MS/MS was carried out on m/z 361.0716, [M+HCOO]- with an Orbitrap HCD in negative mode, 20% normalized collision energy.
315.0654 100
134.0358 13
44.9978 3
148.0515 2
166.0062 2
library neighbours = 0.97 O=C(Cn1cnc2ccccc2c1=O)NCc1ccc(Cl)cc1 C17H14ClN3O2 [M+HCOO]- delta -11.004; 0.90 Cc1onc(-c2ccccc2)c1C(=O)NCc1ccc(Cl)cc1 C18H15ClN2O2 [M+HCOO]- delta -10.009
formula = C15H13ClN4O2
precursor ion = C16H14ClN4O4-
fragments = 315.0654 C15H12ClN4O2-; 134.0358 C6H4N3O-
smiles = O=C(Cn1ccn2nccc2c1=O)NCc1ccc(Cl)cc1
